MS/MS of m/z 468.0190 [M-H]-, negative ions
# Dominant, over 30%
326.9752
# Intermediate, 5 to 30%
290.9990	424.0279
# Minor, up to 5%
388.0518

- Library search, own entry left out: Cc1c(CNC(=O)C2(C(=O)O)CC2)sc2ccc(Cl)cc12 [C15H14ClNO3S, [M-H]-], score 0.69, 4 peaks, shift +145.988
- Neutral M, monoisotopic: 469.0266
- What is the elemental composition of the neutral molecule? C19H17Cl2N3O5S
- Formula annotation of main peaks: 424.0279 C18H16Cl2N3O3S-; 388.0518 C18H15ClN3O3S-
- Losses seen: CO2 (carbon dioxide) to 424.0279
- Groups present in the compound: carboxylic acid, amide, lactam, thioether, benzene ring, aryl chloride
- Which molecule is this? dicloxacillin
- Structure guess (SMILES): Cc1onc(-c2c(Cl)cccc2Cl)c1C(=O)NC1C(=O)N2C1SC(C)(C)C2C(=O)O
- Instrument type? Orbitrap ID-X
- Energy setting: NCE 15
